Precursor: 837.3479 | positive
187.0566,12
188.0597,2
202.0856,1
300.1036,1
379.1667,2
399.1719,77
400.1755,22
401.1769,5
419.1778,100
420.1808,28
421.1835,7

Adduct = [2M+H]+
Formula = C22H24F2N2O4
Fragments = 419.1778 C22H25F2N2O4+; 399.1719 C22H24FN2O4+; 187.0566 C9H9F2O2+
Smiles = c1(OC(F)F)ccc(CN(C)C(=O)c2ccc(CN3CCCC3=O)cc2)cc1OC
Instrument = Bruker timsTOF Pro 2
Collision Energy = 40 eV
Ccs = 279.0
